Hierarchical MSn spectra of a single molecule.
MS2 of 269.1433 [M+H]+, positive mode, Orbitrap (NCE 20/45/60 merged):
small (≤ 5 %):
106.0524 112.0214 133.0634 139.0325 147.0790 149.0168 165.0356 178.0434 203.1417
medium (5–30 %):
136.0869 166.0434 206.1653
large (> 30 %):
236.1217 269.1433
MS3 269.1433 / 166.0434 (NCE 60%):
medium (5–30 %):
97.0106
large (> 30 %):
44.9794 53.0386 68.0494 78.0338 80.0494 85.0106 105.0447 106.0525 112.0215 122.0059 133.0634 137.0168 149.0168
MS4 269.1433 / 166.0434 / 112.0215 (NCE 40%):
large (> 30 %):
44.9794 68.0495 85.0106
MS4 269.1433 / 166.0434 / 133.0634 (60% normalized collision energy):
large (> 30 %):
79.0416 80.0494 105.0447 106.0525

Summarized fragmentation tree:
C12H21N4OS+, minus C5H13NO gives C7H8N3S+, minus C2H2N2 gives C5H6NS+
C12H21N4OS+, minus C5H13NO gives C7H8N3S+, minus HS gives C7H7N3+
- Candidate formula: C12H20N4OS
- Report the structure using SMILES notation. CC(C)CCNc1ncnc2c1S(=N)(=O)CCC2
